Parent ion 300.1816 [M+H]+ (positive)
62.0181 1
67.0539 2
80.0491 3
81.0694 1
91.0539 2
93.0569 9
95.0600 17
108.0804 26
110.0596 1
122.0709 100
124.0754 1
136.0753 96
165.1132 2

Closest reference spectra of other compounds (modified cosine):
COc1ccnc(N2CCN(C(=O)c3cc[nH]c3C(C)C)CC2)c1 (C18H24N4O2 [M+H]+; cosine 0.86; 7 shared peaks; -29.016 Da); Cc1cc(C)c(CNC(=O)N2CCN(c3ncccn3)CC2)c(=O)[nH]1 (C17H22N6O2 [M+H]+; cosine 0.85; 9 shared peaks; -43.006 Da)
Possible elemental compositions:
C16H21N5O (-1.0 ppm), C11H21F4N5 (+3.4 ppm), C13H27F2NO2S (+4.2 ppm); 9 CHNOPSFCl formulas within 5 ppm
Which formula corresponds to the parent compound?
C16H21N5O
Note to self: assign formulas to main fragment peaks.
136.0753 C8H10NO+; 122.0709 C6H8N3+; 108.0804 C7H10N+; 93.0569 C6H7N+
Structure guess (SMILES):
n1cnc2c(c1NCc1c(C)cc(C)[nH]c1=O)CN(C)CC2
Which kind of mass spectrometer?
Orbitrap ID-X
Which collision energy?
NCE 60
